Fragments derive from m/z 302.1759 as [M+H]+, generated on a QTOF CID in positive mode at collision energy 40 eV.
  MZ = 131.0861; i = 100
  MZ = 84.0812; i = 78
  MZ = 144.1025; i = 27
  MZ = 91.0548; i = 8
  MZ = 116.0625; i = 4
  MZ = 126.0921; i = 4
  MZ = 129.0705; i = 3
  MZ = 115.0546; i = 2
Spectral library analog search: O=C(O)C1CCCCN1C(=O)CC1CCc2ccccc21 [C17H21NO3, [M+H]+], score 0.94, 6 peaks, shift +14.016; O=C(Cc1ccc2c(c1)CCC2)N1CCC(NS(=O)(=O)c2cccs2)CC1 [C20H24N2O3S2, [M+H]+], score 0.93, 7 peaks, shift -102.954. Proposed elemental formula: C18H23NO3. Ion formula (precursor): C18H24NO3+. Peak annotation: 144.1025 C7H14NO2+; 131.0861 C10H11+; 84.0812 C5H10N+. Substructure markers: 91.0548 = benzyl/tropylium; 84.0812 = tetrahydropyridinium (piperidine type). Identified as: 2-{1-[2-(2,3-dihydro-1H-inden-5-yl)acetyl]piperidin-2-yl}acetic acid. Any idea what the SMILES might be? O=C(O)CC1CCCCN1C(=O)Cc1ccc2c(c1)CCC2.
